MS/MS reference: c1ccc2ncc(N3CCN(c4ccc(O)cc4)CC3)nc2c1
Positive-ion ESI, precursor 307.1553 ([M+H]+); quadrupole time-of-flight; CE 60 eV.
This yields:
91.0551:283 94.0420:289 102.0345:678 108.0468:272 129.0456:999 134.0609:225 145.0771:295 172.0877:214
Collision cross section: 177.5
